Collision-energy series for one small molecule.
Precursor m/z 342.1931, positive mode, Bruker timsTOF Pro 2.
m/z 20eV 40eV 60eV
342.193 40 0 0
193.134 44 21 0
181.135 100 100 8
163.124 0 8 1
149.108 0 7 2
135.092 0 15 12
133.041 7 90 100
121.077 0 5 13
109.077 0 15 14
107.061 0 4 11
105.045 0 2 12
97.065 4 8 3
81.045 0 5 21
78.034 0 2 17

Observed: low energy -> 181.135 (C10H17N2O+) base peak; high energy -> 133.041 (C7H5N2O+) base peak.
adduct: [M+H]+
formula: C18H23N5O2
smiles: CCn1nccc1C1OCCCC1CNC(=O)c1ccc(C#N)n1C
